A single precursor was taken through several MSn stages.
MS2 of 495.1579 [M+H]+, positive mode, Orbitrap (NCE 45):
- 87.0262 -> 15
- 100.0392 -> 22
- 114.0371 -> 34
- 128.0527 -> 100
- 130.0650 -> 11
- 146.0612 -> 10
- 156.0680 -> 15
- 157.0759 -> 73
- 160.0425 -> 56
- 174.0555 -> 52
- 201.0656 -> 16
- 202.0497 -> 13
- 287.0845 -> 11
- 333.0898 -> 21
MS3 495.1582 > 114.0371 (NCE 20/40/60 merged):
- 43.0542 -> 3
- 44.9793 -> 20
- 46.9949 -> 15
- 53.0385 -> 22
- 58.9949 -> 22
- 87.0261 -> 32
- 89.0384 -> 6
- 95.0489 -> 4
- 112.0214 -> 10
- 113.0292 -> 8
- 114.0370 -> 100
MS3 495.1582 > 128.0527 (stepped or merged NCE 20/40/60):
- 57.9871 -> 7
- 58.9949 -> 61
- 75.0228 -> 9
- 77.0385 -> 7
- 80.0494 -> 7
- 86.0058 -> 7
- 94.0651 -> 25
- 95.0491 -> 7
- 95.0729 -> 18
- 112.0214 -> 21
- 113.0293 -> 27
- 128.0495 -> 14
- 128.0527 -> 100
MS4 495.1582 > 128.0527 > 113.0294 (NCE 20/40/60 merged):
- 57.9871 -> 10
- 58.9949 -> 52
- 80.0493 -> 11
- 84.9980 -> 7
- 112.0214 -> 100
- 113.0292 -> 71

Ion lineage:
C26H27N2O6S+ -(C21H19NO6)-> C5H8NS+
C26H27N2O6S+ -(C20H17NO6)-> C6H10NS+ -(CH3)-> C5H7NS+
Molecular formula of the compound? C26H26N2O6S. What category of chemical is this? Carboxylic acids and derivatives / Amino acids, peptides, and analogues. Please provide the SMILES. CC1(C)SC2C(NC(=O)C(C(=O)Oc3ccc4c(c3)CCC4)c3ccccc3)C(=O)N2C1C(=O)O. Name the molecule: Carindacillin.
